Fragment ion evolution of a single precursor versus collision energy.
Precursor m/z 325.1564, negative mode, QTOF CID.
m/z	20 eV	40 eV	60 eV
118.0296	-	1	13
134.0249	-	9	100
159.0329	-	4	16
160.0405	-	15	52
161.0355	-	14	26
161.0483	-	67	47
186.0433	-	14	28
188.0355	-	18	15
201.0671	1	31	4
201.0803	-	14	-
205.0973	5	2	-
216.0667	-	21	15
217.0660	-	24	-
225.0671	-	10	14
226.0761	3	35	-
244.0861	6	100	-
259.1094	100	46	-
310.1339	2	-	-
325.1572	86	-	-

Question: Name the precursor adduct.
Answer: [M-H]-
Question: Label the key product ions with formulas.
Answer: 259.1094 C14H15N2O3-, 244.0861 C13H12N2O3-, 226.0761 C13H10N2O2-, 225.0671 C13H9N2O2-, 216.0667 C12H10NO3-, 201.0803 C12H11NO2-, 201.0671 C11H9N2O2-, 188.0355 C10H6NO3-
Question: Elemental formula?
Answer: C19H22N2O3
Question: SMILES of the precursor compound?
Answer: COc1ccc(NC(=O)C2CC3C=CC2C3)c(C(=O)NC2CC2)c1
